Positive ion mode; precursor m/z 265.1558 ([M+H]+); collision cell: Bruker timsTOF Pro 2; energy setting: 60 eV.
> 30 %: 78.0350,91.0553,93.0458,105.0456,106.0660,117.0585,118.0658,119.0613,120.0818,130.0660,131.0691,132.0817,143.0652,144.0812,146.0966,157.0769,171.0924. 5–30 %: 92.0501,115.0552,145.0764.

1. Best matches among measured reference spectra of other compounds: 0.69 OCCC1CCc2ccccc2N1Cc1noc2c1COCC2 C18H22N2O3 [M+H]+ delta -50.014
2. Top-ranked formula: C14H20N2O3
3. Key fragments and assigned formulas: 171.0924 C11H11N2+; 146.0966 C10H12N+; 132.0817 C9H10N+; 118.0658 C8H8N+; 117.0585 C8H7N+; 105.0456 C6H5N2+; 91.0553 C7H7+; 78.0350 C5H4N+
4. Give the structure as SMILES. COC1(C)CCCN(c2cccc(C(=O)O)n2)CC1
